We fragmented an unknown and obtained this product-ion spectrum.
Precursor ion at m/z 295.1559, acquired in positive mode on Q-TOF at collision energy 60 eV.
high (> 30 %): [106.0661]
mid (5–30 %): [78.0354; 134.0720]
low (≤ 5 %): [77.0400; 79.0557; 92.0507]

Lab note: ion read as [M+H]+, so M = 295.1559 - 1.0073 = 294.1486 Da.
22 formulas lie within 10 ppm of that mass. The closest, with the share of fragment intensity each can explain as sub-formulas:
C17H18N4O +1.9 ppm, 100%
C14H19FN4O2 -2.0 ppm, 100%
C15H23N2O2P -3.7 ppm, 100%
C10H15FN10 +7.2 ppm, 100%
Although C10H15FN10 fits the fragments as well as C17H18N4O does, the formula is C17H18N4O (+1.9 ppm, RDBE 11).
Annotated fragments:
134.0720 C7H8N3+, loss of C10H11NO
106.0661 C7H8N+, loss of C10H11N3O
78.0354 C5H4N+, loss of C12H15N3O
Structure: CCC(=O)Nc1nc2ccccc2n1CCc1ccccn1 (C17H18N4O).
